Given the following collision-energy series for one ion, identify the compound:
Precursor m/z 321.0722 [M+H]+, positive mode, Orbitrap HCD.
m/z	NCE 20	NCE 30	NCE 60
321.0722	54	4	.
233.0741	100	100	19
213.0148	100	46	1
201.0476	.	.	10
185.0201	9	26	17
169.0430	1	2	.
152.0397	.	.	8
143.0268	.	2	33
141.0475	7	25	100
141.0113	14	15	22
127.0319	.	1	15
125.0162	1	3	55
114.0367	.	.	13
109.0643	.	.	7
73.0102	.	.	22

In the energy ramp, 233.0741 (C12H13N2OS+) starts as the base peak and 141.0475 (C6H9N2S+) ends as it.
1. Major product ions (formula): 233.0741 C12H13N2OS+; 213.0148 C8H9N2OS2+; 185.0201 C7H9N2S2+; 143.0268 C5H7N2OS+; 141.0475 C6H9N2S+; 141.0113 C5H5N2OS+; 127.0319 C5H7N2S+; 125.0162 C5H5N2S+
2. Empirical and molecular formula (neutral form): C15H16N2O2S2
3. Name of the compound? 2-(2-methoxyphenyl)-5-methyl-3-(5-methyl-1,3-thiazol-2-yl)-1,3-thiazolidin-4-one
4. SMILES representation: COc1ccccc1C1SC(C)C(=O)N1c1ncc(C)s1
